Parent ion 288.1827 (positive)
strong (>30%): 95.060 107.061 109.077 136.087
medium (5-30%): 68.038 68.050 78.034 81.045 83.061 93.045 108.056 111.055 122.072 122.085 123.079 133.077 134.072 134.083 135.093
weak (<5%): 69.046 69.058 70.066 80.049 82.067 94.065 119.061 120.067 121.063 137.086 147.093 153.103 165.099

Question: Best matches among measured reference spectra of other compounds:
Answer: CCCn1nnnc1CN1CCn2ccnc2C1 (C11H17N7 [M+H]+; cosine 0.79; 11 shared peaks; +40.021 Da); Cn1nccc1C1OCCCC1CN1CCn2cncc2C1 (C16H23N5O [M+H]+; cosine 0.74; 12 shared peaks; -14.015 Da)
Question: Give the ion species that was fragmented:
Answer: [M+H]+
Question: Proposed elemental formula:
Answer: C15H21N5O
Question: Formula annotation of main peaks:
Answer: 136.087 C7H10N3+, 109.077 C6H9N2+, 107.061 C6H7N2+, 95.060 C5H7N2+, 83.061 C4H7N2+
Question: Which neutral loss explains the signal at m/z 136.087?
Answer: C8H12N2O
Question: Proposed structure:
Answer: Cn1ccnc1C1OCCC1CN1CCn2ccnc2C1
Question: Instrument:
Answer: Bruker timsTOF Pro 2
Question: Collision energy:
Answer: 60 eV
Question: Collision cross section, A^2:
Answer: 162.7
